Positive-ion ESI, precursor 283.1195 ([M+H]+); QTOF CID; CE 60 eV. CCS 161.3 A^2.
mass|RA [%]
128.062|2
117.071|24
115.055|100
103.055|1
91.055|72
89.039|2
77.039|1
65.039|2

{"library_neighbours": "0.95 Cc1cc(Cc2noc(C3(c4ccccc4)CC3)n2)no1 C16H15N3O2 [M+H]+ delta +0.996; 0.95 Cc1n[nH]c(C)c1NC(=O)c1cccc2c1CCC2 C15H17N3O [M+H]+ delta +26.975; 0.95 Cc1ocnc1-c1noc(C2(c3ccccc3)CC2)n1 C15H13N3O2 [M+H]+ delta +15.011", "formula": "C15H14N4O2", "fragments": "117.071 C9H9+, 115.055 C9H7+, 91.055 C7H7+", "smiles": "Cc1nc(Cc2noc(C3(c4ccccc4)CC3)n2)no1"}
